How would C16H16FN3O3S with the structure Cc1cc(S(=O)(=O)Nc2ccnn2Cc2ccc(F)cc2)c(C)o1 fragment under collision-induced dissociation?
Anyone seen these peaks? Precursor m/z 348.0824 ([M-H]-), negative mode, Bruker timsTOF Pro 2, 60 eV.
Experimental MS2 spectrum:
81.032   100
95.050   75 [C6H7O-]
132.056   36
174.067   24
79.019   18 [C5H3O-]
149.052   16
188.063   16 [C10H7FN3-]
93.034   15 [C6H5O-]
94.041   8 [C4H4N3-]
190.080   8 [C10H9FN3-]
63.963   7 [O2S-]
159.012   4 [C6H7O3S-]
Ion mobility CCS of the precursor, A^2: 186.7
